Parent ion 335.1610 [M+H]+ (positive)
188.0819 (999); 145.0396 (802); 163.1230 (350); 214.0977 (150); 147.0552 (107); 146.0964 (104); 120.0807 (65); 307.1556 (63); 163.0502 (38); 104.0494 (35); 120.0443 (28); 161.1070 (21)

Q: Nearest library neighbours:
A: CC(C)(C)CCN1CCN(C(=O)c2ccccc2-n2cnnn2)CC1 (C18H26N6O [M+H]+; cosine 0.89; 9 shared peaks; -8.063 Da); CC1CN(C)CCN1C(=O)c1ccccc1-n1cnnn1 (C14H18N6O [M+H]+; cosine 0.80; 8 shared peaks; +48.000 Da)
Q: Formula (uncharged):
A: C18H18N6O
Q: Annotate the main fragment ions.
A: 163.1230 C10H15N2+; 146.0964 C10H12N+; 120.0807 C8H10N+; 104.0494 C7H6N+
Q: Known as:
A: (4-phenylpiperazin-1-yl)-[2-(tetrazol-1-yl)phenyl]methanone
Q: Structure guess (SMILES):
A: O=C(c1ccccc1-n1cnnn1)N1CCN(c2ccccc2)CC1
Q: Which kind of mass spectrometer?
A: Orbitrap ID-X
Q: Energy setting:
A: NCE 20
